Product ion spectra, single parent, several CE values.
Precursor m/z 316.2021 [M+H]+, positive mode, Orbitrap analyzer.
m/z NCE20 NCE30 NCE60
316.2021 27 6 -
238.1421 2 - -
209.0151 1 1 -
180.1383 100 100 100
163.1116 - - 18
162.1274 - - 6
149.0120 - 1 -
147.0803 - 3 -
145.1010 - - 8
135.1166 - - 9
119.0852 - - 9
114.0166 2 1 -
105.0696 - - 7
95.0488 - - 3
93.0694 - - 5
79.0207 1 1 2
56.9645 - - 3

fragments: 180.1383 C11H18NO+; 163.1116 C11H15O+
formula: C18H25N3O2
name: Saxagliptin
smiles: N#CC1CC2CC2N1C(=O)C(N)C12CC3CC(CC(O)(C3)C1)C2
